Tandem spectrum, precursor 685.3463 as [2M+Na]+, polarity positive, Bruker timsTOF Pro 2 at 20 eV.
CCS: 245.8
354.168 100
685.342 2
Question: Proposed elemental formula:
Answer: C19H25NO4
Question: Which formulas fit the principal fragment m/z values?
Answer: 354.168 C19H25NNaO4+
